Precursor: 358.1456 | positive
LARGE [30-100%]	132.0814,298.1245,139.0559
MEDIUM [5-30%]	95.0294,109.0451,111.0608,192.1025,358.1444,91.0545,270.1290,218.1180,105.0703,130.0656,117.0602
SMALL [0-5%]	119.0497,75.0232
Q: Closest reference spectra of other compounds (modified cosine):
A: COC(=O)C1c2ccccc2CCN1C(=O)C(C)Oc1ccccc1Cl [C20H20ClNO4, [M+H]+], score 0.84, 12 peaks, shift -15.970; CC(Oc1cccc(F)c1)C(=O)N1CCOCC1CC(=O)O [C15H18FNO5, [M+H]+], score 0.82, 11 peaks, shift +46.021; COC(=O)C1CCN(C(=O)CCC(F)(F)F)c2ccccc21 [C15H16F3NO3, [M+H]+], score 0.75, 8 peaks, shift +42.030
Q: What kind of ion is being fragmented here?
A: [M+H]+
Q: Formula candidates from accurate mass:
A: C21H16FN5 (-1.8 ppm), C20H20FNO4 (+1.9 ppm), C12H21F6NO4 (+2.4 ppm), C20H23NO3S (-4.3 ppm), C14H25ClFNO6 (+8.1 ppm); 70 CHNOPSFCl formulas within 10 ppm
Q: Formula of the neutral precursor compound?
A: C20H20FNO4
Q: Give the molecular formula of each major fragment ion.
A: 298.1245 C18H17FNO2+, 270.1290 C17H17FNO+, 192.1025 C11H14NO2+, 139.0559 C8H8FO+, 111.0608 C7H8F+, 109.0451 C7H6F+, 95.0294 C6H4F+, 91.0545 C7H7+
Q: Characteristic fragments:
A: 109.0451 = fluorobenzyl, 91.0545 = benzyl/tropylium
Q: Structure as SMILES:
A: COC(=O)C1c2ccccc2CCN1C(=O)C(C)Oc1cccc(F)c1
Q: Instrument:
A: Bruker timsTOF Pro 2
Q: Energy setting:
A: stepped 20/40/60 eV
Q: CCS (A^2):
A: 182.5
